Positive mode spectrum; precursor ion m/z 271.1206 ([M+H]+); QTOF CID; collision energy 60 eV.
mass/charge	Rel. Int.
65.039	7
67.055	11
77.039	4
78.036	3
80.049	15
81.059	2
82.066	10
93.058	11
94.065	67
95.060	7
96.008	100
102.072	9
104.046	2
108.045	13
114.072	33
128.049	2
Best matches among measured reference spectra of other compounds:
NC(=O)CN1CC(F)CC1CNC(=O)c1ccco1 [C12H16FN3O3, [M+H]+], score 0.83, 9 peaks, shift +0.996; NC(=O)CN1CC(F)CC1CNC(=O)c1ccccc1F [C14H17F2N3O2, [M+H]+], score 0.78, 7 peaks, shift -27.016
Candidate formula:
C11H15FN4O3
Neutral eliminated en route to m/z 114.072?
C5H7N3O3
What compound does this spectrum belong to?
N-{[(2S,4S)-1-(carbamoylmethyl)-4-fluoropyrrolidin-2-yl]methyl}-1,2-oxazole-3-carboxamide
2D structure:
NC(=O)CN1CC(F)CC1CNC(=O)c1ccon1
